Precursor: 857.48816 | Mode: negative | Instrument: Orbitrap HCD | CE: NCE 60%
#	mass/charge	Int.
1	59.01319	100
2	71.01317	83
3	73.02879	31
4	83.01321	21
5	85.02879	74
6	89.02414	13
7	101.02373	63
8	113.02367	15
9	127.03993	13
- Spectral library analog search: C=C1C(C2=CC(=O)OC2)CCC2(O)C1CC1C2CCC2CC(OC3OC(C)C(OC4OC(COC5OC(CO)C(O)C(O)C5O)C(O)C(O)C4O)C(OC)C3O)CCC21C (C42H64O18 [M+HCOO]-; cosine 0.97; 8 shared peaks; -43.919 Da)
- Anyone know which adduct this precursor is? [M+HCOO]-
- Best-fit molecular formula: C43H72O14
- NP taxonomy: Terpenoids; Triterpenoids
- What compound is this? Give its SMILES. COC1C=C2C3CC(C)(C)CCC3(CO)C(O)CC2(C)C2(C)CCC3C(C)(CO)C(OC4OC(C)C(O)C(OC5OC(CO)C(O)C(O)C5O)C4O)CCC3(C)C12
- Main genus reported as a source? Bupleurum
